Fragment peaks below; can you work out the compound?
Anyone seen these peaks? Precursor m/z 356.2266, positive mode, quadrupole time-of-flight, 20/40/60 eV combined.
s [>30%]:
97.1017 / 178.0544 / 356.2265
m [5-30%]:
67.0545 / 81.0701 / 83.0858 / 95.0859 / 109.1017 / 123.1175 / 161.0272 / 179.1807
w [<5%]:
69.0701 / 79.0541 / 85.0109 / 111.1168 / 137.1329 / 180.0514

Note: [M+H]+ assumed; M = 356.2266 - 1.0073 = 355.2193 Da.
Elemental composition C19H33NO3S (+3.4 ppm, RDBE 4), picked from 24 formulas within 10 ppm.
Key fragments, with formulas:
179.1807 C13H23+, loss of C6H11NO3S
178.0544 C6H12NO3S+, loss of C13H22
161.0272 C6H9O3S+, loss of C13H25N
123.1175 C9H15+, loss of C10H19NO3S
109.1017 C8H13+, loss of C11H21NO3S
97.1017 C7H13+, loss of C12H21NO3S
95.0859 C7H11+, loss of C12H23NO3S
83.0858 C6H11+, loss of C13H23NO3S
81.0701 C6H9+, loss of C13H25NO3S
Rough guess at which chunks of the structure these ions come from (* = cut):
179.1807 *CC1(C2CCCCC2)CCCCC1
178.0544 *NC(=O)C1CCCCS1(=O)=O
161.0272 *C(=O)C1CCCCS1(=O)=O
97.1017 *CC1(*)CCCCC1
Identified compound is N-({[1,1'-bi(cyclohexane)]-1-yl}methyl)-1,1-dioxo-1lambda6-thiane-2-carboxamide; C19H33NO3S; O=C(NCC1(C2CCCCC2)CCCCC1)C1CCCCS1(=O)=O
